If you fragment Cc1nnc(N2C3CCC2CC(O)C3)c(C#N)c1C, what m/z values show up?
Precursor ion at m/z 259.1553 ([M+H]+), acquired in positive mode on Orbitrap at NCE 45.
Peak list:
peak_mz	55.054	67.054	77.039	91.054	93.070	95.049	105.045	134.071	149.082	161.082	173.083	175.098	215.129	241.145	259.156
rel_int	61	178	41	254	346	102	24	33	999	52	21	256	215	42	335
